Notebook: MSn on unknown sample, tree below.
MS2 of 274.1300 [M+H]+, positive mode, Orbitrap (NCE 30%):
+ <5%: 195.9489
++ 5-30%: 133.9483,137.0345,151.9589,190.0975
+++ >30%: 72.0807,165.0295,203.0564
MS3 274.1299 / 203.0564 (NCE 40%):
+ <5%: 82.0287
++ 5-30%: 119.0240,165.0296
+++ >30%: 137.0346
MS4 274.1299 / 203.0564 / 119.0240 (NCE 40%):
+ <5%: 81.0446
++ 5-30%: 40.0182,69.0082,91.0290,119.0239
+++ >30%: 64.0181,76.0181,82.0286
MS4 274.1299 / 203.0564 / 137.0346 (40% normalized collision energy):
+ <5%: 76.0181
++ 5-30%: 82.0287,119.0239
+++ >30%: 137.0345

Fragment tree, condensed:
C13H16N5O2+, minus C4H9N gives C9H7N4O2+, minus C3H4N2O gives C6H3N2O+
Question: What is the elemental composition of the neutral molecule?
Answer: C13H15N5O2
Question: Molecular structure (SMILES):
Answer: C1CCCN1C(=O)Nc1ccc(-c2nc(C)no2)nc1
